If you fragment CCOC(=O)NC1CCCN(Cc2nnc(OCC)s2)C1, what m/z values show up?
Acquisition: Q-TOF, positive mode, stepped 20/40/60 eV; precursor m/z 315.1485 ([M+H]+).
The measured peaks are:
84.0809 0.06; 96.0811 0.23; 111.0923 0.02; 113.1078 0.02; 139.0872 0.12; 157.0978 0.07; 185.1294 1.00; 269.1073 0.06; 315.1488 0.12
Collision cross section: 174.4
